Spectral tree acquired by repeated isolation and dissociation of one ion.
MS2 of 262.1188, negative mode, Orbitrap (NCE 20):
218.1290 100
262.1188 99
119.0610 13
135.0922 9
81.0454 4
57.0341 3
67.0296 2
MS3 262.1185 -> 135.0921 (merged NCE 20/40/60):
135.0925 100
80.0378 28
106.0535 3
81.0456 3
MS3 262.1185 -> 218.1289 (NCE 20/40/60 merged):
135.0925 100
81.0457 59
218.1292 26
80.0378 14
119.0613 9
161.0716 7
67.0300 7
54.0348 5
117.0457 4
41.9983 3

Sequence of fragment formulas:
C13H16N3O3- -(C5H5NO3)-> C8H11N2-
C13H16N3O3- -(CO2)-> C12H16N3O-
Which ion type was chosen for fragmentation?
[M-H]-
Which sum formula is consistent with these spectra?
C13H17N3O3
SMILES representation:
Cn1cncc1C1C(C(=O)O)CCC(=O)N1C1CC1
